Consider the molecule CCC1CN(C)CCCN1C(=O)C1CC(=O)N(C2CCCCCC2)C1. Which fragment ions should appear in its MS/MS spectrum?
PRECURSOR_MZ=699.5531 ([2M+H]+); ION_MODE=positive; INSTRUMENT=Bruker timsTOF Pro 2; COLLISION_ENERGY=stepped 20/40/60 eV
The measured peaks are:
{"peaks": [[350.281,1.00,"C20H36N3O2+"],[254.187,0.24,"C13H24N3O2+"],[225.160,0.24,"C12H21N2O2+"],[126.128,0.06,"C8H16N+"],[699.555,0.05],[183.114,0.03,"C9H15N2O2+"]]}
